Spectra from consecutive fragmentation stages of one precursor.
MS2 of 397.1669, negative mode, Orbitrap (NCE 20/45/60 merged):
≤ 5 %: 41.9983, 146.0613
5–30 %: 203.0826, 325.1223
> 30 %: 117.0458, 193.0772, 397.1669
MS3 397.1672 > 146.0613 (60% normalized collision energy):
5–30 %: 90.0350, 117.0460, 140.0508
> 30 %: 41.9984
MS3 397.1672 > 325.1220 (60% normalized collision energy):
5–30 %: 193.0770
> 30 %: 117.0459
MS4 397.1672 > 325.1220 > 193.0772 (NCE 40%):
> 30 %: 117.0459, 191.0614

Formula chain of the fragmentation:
C24H21N4O2- -(C15H13N3O)-> C9H8NO-
{"adduct": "[M-H]-", "formula": "C24H22N4O2", "smiles": "CN(C)C(=O)Cc1ccc(NC(=O)c2ccc(-n3cnc4ccccc43)cc2)cc1"}
